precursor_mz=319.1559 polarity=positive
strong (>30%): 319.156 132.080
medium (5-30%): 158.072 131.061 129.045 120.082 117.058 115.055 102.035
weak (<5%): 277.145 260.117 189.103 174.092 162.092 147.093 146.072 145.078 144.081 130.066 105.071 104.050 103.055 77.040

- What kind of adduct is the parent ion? [M+H]+
- Suggest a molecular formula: C19H18N4O
- Inferred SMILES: CC(=O)Nc1cccc2c1CCN(c1cnc3ccccc3n1)C2
- Instrument: Bruker timsTOF Pro 2
- Collision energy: 20/40/60 eV combined
- CCS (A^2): 170.1
